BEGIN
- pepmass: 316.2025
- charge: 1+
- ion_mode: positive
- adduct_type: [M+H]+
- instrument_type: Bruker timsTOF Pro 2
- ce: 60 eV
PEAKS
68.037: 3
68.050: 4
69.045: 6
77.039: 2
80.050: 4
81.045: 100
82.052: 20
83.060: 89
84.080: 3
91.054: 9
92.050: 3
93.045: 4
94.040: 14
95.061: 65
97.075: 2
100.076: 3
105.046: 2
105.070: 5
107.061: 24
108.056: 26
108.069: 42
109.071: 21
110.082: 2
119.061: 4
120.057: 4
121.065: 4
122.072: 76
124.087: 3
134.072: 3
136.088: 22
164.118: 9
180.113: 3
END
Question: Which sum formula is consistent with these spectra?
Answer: C18H25N3O2
Question: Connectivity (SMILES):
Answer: c1ccc(C(C)C)c(OCC(O)CN2CCn3cncc3C2)c1
